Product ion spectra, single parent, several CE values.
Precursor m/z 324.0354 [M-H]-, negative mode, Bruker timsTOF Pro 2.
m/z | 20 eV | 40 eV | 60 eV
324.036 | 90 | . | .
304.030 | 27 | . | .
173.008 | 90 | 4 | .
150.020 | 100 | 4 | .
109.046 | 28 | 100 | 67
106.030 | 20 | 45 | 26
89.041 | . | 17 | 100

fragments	304.030 C14H10NO5S-, 173.008 C7H6FO2S-, 150.020 C7H4NO3-, 109.046 C7H6F-
formula	C14H12FNO5S
smiles	Cc1cccc(F)c1S(=O)(=O)Nc1ccc(C(=O)O)cc1O
